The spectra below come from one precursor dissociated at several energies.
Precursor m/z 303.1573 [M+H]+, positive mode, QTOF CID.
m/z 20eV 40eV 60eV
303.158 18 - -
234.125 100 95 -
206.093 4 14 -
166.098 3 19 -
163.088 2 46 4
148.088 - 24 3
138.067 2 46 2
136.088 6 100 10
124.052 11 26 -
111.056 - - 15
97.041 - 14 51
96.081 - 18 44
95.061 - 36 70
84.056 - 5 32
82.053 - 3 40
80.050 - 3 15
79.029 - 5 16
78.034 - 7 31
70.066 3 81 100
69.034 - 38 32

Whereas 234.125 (C12H16N3O2+) is the most intense fragment under gentle conditions, 70.066 (C4H8N+) prevails under harsh ones.
- Can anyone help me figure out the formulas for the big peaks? 234.125 C12H16N3O2+; 206.093 C10H12N3O2+; 166.098 C8H12N3O+; 163.088 C9H11N2O+; 148.088 C8H10N3+; 138.067 C6H8N3O+; 136.088 C7H10N3+; 124.052 C5H6N3O+
- Best-fit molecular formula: C14H18N6O2
- What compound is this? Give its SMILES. O=C(CCn1ccnn1)N1CCCC1c1noc(C2CC2)n1
- Putative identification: 1-[2-(5-cyclopropyl-1,2,4-oxadiazol-3-yl)pyrrolidin-1-yl]-3-(1H-1,2,3-triazol-1-yl)propan-1-one
